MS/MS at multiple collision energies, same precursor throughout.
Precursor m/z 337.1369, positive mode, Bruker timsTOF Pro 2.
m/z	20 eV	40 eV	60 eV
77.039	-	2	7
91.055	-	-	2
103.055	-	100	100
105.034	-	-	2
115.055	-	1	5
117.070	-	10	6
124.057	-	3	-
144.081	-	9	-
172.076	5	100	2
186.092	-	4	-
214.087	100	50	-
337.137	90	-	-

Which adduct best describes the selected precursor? [M+H]+. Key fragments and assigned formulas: 172.076 C11H10NO+. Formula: C17H18F2N2O3. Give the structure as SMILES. Cc1nc(CCC(=O)N2CC(O)(C(F)F)C2)oc1-c1ccccc1. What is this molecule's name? 1-[3-(difluoromethyl)-3-hydroxyazetidin-1-yl]-3-(4-methyl-5-phenyl-1,3-oxazol-2-yl)propan-1-one.
